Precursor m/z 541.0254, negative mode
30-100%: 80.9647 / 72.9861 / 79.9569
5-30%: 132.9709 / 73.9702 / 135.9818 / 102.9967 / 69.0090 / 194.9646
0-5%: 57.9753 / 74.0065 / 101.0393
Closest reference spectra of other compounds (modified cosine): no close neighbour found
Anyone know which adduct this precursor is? [M-H]-
What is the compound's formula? C18H18N6O8S3
Identify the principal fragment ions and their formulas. 194.9646 C2H3N4O3S2-; 80.9647 HO3S-; 79.9569 O3S-; 57.9753 CNS-
What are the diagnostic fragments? 79.9569 = SO3 radical anion
Write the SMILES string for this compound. C12SCC(CSc3nnnn3CS(=O)(=O)O)=C(C(=O)O)N1C(=O)C2NC(=O)C(O)c1ccccc1
Compound: Cefonicid
Which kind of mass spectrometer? Orbitrap ID-X
CE: NCE 60
